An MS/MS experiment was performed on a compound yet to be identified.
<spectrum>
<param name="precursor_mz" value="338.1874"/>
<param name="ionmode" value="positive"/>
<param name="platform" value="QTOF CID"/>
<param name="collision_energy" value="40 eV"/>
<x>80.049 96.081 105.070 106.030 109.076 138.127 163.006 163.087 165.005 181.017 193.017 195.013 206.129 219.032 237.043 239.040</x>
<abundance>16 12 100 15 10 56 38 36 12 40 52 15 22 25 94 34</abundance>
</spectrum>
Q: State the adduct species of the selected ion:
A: [M+H]+
Q: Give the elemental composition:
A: C20H23N3O2
Q: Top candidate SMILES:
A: CC(C(=O)N1CCCN(C(=O)c2ccncc2)CC1)c1ccccc1
